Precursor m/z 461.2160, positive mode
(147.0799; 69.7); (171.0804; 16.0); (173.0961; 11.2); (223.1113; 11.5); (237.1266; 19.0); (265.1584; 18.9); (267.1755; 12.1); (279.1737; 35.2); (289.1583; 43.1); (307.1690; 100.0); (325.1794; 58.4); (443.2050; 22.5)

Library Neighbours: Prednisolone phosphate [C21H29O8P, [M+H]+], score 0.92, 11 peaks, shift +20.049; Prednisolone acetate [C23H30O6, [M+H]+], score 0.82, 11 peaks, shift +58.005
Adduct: [M+H]+
Candidate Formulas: C25H32O8 (-2.2 ppm), C13H30ClFN10O5 (+3.0 ppm), C17H38FN4O3PS2 (-4.3 ppm); 92 CHNOPSFCl formulas within 5 ppm
Formula: C25H32O8
Precursor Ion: C25H33O8+
Fragments: 325.1794 C21H25O3+; 307.1690 C21H23O2+; 147.0799 C10H11O+
Class: Steroids and steroid derivatives / Pregnane steroids
Smiles: CC12C=CC(=O)C=C1CCC1C2C(O)CC2(C)C1CCC2(O)C(=O)COC(=O)CCC(=O)O
Name: Prednisolone hemisuccinate
Instrument: Orbitrap ID-X
Collision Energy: NCE 15%
